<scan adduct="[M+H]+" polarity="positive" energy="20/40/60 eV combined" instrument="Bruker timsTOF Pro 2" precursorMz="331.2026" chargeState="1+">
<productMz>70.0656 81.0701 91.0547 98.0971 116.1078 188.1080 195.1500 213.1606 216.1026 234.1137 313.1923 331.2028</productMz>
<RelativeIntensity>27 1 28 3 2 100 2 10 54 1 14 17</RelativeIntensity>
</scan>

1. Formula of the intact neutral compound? C19H26N2O3
2. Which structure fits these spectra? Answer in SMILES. O=C(NCC1(CO)CCC1)C1CCCN1C(=O)Cc1ccccc1
3. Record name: N-{[1-(hydroxymethyl)cyclobutyl]methyl}-1-(2-phenylacetyl)pyrrolidine-2-carboxamide
